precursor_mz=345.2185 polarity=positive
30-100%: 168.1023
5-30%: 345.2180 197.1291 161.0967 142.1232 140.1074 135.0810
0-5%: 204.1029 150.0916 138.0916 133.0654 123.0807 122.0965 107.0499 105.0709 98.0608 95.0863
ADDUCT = [M+H]+
NEUTRAL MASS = 344.2100
FORMULA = C20H28N2O3
FRAGMENTS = 168.1023 C9H14NO2+, 161.0967 C11H13O+, 142.1232 C8H16NO+, 140.1074 C8H14NO+, 135.0810 C9H11O+
SMILES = CCOc1ccc(C2CC2NC(=O)N2CCC(C3CCOC3)C2)cc1
INSTRUMENT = Bruker timsTOF Pro 2
COLLISION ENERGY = 20 eV
